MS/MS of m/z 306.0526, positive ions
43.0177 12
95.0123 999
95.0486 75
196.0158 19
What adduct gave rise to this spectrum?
[M+H]+
MONOISOTOPIC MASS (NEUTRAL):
305.0455
Suggest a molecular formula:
C15H12ClNO4
PRECURSOR_FORMULA:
C15H13ClNO4+
Interpreted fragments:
95.0486 C6H7O+; 95.0123 C5H3O2+
Degrees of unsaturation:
10
Deduced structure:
O=C1Nc2c(C)ccc(Cl)c2C1(O)CC(=O)c1ccco1
Instrument:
Orbitrap ID-X
CE:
NCE 60%
